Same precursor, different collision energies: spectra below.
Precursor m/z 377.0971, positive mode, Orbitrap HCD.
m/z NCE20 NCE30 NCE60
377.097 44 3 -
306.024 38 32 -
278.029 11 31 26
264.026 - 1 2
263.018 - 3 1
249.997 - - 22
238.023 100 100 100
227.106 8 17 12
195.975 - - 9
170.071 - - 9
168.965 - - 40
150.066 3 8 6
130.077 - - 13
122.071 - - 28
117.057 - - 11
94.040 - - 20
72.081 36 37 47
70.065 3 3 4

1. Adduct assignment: [M+H]+
2. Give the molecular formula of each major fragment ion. 306.024 C13H13BrN3O+, 278.029 C12H13BrN3+, 249.997 C10H9BrN3+, 238.023 C11H13BrN+, 227.106 C13H13N3O+, 168.965 C7H6Br+, 122.071 C6H8N3+, 94.040 C4H4N3+
3. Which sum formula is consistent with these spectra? C17H21BrN4O
4. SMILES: CCn1cc(NC(=O)C(c2ccc(Br)cc2)N2CCCC2)cn1
